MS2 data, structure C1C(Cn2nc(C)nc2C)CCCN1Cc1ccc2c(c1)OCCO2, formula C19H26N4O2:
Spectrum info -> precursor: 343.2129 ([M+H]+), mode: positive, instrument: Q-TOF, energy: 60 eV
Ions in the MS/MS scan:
strong (> 30 %) | 77.038 [C6H5+], 123.044 [C7H7O2+], 149.060 [C9H9O2+]
medium (5–30 %) | 91.054 [C7H7+], 93.070 [C7H9+], 105.034 [C7H5O+], 121.065 [C8H9O+], 131.050 [C9H7O+]
